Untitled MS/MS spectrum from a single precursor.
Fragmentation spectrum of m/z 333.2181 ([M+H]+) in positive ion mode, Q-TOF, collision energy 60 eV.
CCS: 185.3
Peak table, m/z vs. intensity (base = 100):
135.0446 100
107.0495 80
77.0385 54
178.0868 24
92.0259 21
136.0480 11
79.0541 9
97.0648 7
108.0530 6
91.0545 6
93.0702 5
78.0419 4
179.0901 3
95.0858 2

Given [M+H]+, one obtains M = 333.2181 - 1.0073 = 332.2108 Da.
Of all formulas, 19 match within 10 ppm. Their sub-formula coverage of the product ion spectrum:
C12H28N8OS +0.4 ppm, 87%
C19H28N2O3 +2.5 ppm, 96%
C17H25FN6 -5.0 ppm, 59%
C14H26F2N6O -8.4 ppm, 85%
With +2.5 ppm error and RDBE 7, C19H28N2O3 fits the fragments better than the alternatives.
With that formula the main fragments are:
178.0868 C10H12NO2+, loss of C9H17NO
135.0446 C8H7O2+, loss of C11H22N2O; methylenedioxybenzyl or methoxybenzoyl
107.0495 C7H7O+, loss of C12H22N2O2
97.0648 C6H9O+, loss of C13H20N2O2
93.0702 C7H9+, loss of C12H20N2O3
92.0259 C6H4O+, loss of C13H25N2O2
91.0545 C7H7+, loss of C12H22N2O3
79.0541 C6H7+, loss of C13H22N2O3
77.0385 C6H5+, loss of C13H24N2O3; phenyl
Putative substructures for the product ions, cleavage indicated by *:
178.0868 *CCNC(=O)c1cccc(OC)c1
135.0446 *C(=O)c1cccc(OC)c1
107.0495 *c1cccc(OC)c1
92.0259 *Oc1cccc(*)c1
Hence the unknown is COc1cccc(C(=O)NCCNC2C3CCCOC3C2(C)C)c1, corresponding to C19H28N2O3.
Note: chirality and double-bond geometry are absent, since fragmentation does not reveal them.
